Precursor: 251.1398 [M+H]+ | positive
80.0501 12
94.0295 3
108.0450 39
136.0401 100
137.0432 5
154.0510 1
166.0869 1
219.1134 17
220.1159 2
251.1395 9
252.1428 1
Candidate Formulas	C13H18N2O3 (+3.1 ppm), C11H20F2N2S (+4.0 ppm), C12H23ClO3 (-4.2 ppm), C8H19ClN6O (+6.5 ppm); 9 CHNOPSFCl formulas within 10 ppm
Formula	C13H18N2O3
Fragments	219.1134 C12H15N2O2+, 136.0401 C7H6NO2+, 108.0450 C6H6NO+, 80.0501 C5H6N+
Groups	amide, methoxy
Smiles	COCCN(C(=O)c1ncoc1C1CC1)C1CC1
Instrument	Bruker timsTOF Pro 2
Collision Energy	20/40/60 eV combined
Ccs	154.2
